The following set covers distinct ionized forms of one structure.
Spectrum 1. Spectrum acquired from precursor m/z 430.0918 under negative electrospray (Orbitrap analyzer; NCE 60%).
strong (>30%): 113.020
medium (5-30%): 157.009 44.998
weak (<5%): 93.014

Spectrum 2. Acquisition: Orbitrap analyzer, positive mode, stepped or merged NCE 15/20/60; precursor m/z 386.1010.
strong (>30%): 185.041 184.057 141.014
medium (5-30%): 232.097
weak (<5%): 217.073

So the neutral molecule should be 385.0936 from 430.0918 as [M+HCOO]-; 385.0937 from 386.1010 as [M+H]+.
Q: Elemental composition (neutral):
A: C18H15F4NO4
Q: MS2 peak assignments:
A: from the [M+H]+ precursor, 185.041 C9H7F2O2+, 184.057 C9H8F2NO+, 141.014 C7H3F2O+
Q: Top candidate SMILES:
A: O=C(NCCOCCOC(=O)c1ccc(F)c(F)c1)c1ccc(F)c(F)c1
